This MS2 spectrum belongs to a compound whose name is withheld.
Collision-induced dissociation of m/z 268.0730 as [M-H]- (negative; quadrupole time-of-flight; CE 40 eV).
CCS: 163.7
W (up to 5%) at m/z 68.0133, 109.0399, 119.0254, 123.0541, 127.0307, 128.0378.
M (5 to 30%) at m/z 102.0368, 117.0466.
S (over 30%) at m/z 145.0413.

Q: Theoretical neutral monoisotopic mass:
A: 269.0800
Q: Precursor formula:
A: C14H10N3O3-
Q: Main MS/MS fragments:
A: 145.0413 C8H5N2O-; 117.0466 C7H5N2-
Q: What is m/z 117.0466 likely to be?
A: C7H5N2-
Q: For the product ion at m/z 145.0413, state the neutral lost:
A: C6H5NO2
Q: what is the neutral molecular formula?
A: C14H11N3O3
Q: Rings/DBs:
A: 11
Q: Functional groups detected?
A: amide; benzene ring; furan
Q: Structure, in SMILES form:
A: O=C(NCc1ccco1)c1n[nH]c(=O)c2ccccc12
